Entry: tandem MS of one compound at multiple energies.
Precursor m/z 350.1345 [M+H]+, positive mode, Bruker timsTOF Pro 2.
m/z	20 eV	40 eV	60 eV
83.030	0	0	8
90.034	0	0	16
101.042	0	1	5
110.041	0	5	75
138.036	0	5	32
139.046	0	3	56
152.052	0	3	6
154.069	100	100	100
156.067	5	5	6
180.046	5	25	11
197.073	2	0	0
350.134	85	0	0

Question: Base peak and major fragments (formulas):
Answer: 180.046 C9H7FNO2+, 138.036 C7H8NS+, 110.041 C6H5FN+, 90.034 C6H4N+
Question: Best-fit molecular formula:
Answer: C17H20FN3O2S
Question: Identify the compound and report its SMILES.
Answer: CCc1nc(CCNC(=O)c2ccc(F)c(NC(C)=O)c2)sc1C
